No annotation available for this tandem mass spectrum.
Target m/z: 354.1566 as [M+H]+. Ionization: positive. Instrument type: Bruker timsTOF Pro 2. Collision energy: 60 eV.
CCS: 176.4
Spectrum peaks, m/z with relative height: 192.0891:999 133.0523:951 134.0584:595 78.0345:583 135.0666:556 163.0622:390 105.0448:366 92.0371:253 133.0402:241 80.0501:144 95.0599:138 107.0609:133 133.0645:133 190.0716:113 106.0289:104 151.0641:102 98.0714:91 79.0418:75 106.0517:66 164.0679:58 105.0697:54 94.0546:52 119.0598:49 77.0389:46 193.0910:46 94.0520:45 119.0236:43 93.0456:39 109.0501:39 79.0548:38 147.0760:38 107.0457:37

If [M+H]+ is correct, the neutral compound is 354.1566 - 1.0073 = 353.1493 Da.
Formula: C18H19N5O3, +1.5 ppm, RDBE 12 (one of 53 candidates at 10 ppm).
Fragment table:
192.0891 C8H10N5O+, loss of C10H10O2
190.0716 C8H8N5O+, loss of C10H12O2
163.0622 C7H7N4O+, loss of C11H13NO2
135.0666 C6H7N4+, loss of C12H13NO3
133.0645 C9H9O+, loss of C9H11N5O2
133.0523 C6H5N4+, loss of C12H15NO3
105.0697 C8H9+, loss of C10H11N5O3
80.0501 C5H6N+, loss of C13H14N4O3
78.0345 C5H4N+, loss of C13H16N4O3
It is N-[2-(1,3-dioxaindan-5-yl)propan-2-yl]-N,3-dimethyl-3H-[1,2,3]triazolo[4,5-b]pyridine-6-carboxamide, C18H19N5O3; SMILES string CN(C(=O)c1cnc2c(c1)nnn2C)C(C)(C)c1ccc2c(c1)OCO2.
